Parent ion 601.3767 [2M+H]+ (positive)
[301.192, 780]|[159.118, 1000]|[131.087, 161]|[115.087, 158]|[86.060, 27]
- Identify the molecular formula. C18H24N2O2
- PRECURSOR_FORMULA: C36H49N4O4+
- Best-matching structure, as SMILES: Cc1cc(C)cc(C2(C(=O)N3CCNC(=O)CC3)CCC2)c1
- Instrument: Bruker timsTOF Pro 2
- Energy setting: 20/40/60 eV combined
- Collision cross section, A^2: 247.4
